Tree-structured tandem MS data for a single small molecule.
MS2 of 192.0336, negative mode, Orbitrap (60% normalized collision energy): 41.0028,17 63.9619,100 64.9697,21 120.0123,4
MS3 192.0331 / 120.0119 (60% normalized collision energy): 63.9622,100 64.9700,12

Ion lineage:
C6H10NO4S-, minus C3H4O2 gives C3H6NO2S-
Q: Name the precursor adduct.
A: [M-H]-
Q: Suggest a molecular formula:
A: C6H11NO4S
Q: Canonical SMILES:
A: CCS(=O)(=O)N1CC(C(=O)O)C1
